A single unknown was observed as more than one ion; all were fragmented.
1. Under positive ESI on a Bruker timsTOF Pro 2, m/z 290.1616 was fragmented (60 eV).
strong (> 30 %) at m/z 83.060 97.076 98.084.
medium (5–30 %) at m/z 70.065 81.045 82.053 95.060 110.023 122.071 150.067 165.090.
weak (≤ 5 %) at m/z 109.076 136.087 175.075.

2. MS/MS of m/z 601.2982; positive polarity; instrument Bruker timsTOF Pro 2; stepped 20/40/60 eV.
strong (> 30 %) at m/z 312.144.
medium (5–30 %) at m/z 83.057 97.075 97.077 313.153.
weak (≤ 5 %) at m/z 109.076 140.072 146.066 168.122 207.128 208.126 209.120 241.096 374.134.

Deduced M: 289.1543 from 290.1616 as [M+H]+; 289.1545 from 601.2982 as [2M+Na]+.
formula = C14H19N5O2
fragments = from the [M+H]+ precursor, 150.067 C7H8N3O+, 98.084 C5H10N2+, 97.076 C5H9N2+, 83.060 C4H7N2+, 81.045 C4H5N2+
smiles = C1CN(C)C(c2nccn2C)CN1C(=O)c1cc(C)on1
name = 1-methyl-4-(5-methyl-1,2-oxazole-3-carbonyl)-2-(1-methyl-1H-imidazol-2-yl)piperazine
